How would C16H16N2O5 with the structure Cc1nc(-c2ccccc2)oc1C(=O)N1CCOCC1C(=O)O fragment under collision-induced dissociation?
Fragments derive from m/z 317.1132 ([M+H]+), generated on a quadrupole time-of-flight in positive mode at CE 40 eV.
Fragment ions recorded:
strong (>30%): 105.0337
medium (5-30%): 77.0388 [C6H5+] 86.0602 [C4H8NO+] 130.0655 [C9H8N+] 158.0604 [C10H8NO+] 160.0764 [C10H10NO+] 204.0659 317.1130 [C16H17N2O5+]
Collision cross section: 175.2
